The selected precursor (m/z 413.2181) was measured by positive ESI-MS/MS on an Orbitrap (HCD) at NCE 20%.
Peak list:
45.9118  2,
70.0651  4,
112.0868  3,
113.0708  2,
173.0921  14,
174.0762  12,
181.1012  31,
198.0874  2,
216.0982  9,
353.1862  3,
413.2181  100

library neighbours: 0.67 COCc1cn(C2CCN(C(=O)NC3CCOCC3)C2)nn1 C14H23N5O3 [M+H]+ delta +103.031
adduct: [M+H]+
candidate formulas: C22H28N4O4 (-0.6 ppm), C15H33FN6O2S2 (+4.3 ppm), C25H27F3N2 (-4.4 ppm); 45 CHNOPSFCl formulas within 5 ppm
formula: C22H28N4O4
smiles: C(=O)(COCC(c1ccccc1)c1ccccc1)NC(CCCN=C(N)N)C(=O)O
